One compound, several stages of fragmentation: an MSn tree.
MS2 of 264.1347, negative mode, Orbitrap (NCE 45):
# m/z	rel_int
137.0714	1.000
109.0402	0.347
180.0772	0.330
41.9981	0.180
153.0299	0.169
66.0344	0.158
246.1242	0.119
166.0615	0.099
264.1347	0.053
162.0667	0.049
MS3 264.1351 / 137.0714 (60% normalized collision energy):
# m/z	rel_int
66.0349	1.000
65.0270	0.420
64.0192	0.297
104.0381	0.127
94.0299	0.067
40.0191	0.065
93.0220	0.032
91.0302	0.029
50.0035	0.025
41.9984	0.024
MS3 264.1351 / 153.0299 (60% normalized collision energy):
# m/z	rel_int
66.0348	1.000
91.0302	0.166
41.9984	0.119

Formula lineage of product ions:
C13H18N3O3-, minus C6H9NO2 gives C7H9N2O-
ADDUCT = [M-H]-
FORMULA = C13H19N3O3
SMILES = CN(CC1(O)CCCC1)C(=O)c1cc(C(N)=O)c[nH]1
